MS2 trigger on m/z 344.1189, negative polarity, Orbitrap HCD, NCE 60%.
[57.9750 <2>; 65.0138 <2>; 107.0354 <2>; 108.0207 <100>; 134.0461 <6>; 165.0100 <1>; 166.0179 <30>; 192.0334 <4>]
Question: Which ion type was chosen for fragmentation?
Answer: [M-H]-
Question: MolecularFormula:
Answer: C16H19N5O2S
Question: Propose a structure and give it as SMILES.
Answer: CCCOc1ccc(OCCSc2nc3ncnc(N)c3[nH]2)cc1
Question: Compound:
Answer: 8-{[2-(4-propoxyphenoxy)ethyl]sulfanyl}-9H-purin-6-amine
